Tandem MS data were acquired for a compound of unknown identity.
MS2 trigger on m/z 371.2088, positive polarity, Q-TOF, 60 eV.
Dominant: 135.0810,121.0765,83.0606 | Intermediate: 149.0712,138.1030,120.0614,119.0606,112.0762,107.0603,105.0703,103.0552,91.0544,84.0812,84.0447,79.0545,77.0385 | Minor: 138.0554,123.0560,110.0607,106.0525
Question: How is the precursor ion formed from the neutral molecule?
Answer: [M+H]+
Question: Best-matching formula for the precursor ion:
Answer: C20H27N4O3+
Question: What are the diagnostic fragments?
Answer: 91.0544 = benzyl/tropylium
Question: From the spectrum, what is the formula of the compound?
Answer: C20H26N4O3
Question: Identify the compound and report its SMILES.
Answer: c1cn(C)c(C2C(C(=O)NCc3cc(C)cc(OC)c3)CC(=O)N2CC)n1
